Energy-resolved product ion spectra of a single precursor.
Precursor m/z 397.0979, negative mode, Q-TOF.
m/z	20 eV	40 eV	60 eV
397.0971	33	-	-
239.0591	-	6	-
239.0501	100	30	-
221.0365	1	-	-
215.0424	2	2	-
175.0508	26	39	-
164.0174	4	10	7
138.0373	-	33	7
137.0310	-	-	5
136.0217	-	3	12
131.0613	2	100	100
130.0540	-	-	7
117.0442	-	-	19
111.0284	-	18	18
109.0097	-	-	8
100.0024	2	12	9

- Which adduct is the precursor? [M-H]-
- Exercise: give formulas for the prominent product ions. 164.0174 C8H6NOS-; 138.0373 C7H8NS-; 136.0217 C7H6NS-; 131.0613 C8H7N2-; 117.0442 C7H5N2-; 100.0024 C3H2NO3-
- Elemental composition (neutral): C19H18N4O4S
- Annotation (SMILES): NC(=O)c1c(NC(=O)COC(=O)Cn2cnc3ccccc32)sc2c1CCC2
- Give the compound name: ({3-carbamoyl-4H,5H,6H-cyclopenta[b]thiophen-2-yl}carbamoyl)methyl 2-(1H-1,3-benzodiazol-1-yl)acetate
